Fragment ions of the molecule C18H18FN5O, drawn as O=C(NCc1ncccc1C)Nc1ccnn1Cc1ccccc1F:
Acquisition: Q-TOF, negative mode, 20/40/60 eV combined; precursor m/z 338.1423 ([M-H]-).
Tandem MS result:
n  m/z  rel_int  label
1  116.051  3
2  140.050  12  C10H6N-
3  142.067  17  C10H8N-
4  168.056  9  C10H6N3-
5  170.072  100  C10H8N3-
6  190.078  3  C10H9FN3-
7  338.142  3  C18H17FN5O-
Ion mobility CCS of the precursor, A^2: 182.9
